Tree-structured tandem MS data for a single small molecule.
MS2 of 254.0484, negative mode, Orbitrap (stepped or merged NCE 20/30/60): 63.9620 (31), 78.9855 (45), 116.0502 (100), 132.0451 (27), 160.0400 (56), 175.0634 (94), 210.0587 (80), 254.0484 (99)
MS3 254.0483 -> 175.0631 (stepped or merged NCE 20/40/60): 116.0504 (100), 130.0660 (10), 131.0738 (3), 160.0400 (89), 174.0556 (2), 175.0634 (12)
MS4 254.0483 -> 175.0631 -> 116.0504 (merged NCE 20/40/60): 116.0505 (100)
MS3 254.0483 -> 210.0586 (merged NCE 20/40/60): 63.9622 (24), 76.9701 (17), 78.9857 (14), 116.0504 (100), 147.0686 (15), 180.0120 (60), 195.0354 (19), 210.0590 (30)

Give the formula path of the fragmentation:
C11H12NO4S- -(CH3O2S)-> C10H9NO2- -(C2H3O2)-> C8H6N-
C11H12NO4S- -(CO2)-> C10H12NO2S-
Adduct	[M-H]-
Formula	C11H13NO4S
Smiles	CC1Cc2cc(C(=O)O)ccc2N1S(C)(=O)=O
